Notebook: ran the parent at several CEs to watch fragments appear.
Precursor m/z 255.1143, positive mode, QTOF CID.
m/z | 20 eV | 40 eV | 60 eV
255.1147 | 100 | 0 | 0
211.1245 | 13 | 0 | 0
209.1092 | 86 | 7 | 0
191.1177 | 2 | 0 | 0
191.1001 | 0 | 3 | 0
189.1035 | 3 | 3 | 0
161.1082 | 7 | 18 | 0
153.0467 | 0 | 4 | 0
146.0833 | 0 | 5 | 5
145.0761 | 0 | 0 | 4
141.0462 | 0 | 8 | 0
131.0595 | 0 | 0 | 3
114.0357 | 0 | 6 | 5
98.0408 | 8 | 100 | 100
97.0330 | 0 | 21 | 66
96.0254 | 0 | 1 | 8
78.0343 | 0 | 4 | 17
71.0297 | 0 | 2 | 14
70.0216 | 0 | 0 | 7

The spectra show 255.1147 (C12H16FN2O3+) as the strongest signal at low energy, with 98.0408 (C5H5FN+) taking its place at high energy.
Adduct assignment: [M+H]+. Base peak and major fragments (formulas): 211.1245 C11H16FN2O+, 209.1092 C11H14FN2O+, 98.0408 C5H5FN+, 97.0330 C5H4FN+, 78.0343 C5H4N+. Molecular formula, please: C12H15FN2O3. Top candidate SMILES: CCC(C)C(NC(=O)c1ccncc1F)C(=O)O.
